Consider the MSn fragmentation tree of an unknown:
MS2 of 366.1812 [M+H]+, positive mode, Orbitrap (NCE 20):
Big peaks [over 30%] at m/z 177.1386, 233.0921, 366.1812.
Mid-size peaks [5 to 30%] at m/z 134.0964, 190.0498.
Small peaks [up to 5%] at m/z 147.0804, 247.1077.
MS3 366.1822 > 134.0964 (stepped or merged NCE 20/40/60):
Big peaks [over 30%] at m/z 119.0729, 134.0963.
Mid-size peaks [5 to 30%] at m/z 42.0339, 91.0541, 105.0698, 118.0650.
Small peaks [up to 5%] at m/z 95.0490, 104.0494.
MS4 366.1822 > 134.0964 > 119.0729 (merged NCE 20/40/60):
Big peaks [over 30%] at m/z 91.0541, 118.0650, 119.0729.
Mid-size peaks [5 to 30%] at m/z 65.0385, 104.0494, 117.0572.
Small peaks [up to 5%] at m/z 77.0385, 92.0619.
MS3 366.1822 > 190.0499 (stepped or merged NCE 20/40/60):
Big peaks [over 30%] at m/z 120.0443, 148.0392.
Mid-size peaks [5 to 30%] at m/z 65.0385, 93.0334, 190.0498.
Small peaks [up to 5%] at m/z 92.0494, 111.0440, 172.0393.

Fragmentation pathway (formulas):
C21H24N3O3+ -(C12H12N2O3)-> C9H12N+ -(CH3)-> C8H9N+
C21H24N3O3+ -(C11H16N2)-> C10H8NO3+
{"formula": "C21H23N3O3", "smiles": "CN1CCN(C(=O)CC2Oc3ccccc3NC2=O)C(c2ccccc2)C1"}
